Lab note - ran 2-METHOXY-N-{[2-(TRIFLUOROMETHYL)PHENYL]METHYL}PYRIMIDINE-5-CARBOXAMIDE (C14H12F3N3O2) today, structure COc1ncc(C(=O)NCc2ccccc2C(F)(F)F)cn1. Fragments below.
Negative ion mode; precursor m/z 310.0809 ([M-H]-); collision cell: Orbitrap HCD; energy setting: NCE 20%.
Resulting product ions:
95.024 [0.097] C4H3N2O-; 109.040 [0.034] C5H5N2O-; 180.026 [0.032]; 200.032 [0.268]; 255.044 [0.027] C13H6FN3O2-; 270.067 [0.161] C14H9FN3O2-; 310.080 [1.000] C14H11F3N3O2-
